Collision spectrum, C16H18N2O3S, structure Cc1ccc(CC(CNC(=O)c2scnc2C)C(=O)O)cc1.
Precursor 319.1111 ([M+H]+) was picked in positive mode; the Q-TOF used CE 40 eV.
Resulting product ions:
126.002:100 155.028:86 100.022:65 157.021:13 73.011:11 131.086:8 98.007:5 319.112:4 105.070:4 70.996:4 99.015:3
